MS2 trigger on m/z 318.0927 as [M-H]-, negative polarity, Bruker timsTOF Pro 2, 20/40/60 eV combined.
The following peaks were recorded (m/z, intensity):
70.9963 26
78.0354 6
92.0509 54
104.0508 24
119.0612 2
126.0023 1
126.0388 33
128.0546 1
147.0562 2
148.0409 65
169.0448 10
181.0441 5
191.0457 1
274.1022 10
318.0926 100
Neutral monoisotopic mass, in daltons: 319.0991. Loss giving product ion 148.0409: C7H10N2OS. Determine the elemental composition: C15H17N3O3S. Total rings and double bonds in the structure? 9. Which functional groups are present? carboxylic acid; amide; pyridine; thiazole. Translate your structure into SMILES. CCc1nc(C)c(C(=O)NC(Cc2ccncc2)C(=O)O)s1.
